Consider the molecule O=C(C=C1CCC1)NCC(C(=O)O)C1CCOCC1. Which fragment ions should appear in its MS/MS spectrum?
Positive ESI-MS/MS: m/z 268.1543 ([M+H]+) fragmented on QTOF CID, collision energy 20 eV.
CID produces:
(83.050;0.02) C5H7O+|(95.050;1.00) C6H7O+|(124.077;0.04) C7H10NO+|(127.076;0.14) C7H11O2+|(139.076;0.05) C8H11O2+|(156.102;0.10) C8H14NO2+|
(174.113;0.06) C8H16NO3+|(250.144;0.52) C14H20NO3+|(268.155;0.06) C14H22NO4+
CCS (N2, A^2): 163.4
